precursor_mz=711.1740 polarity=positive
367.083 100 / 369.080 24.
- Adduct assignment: [2M+Na]+
- What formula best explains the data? C18H17ClN2O3
- Sum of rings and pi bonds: 11
- MS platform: Bruker timsTOF Pro 2
- Collision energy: 20/40/60 eV combined
- CCS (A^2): 292.5
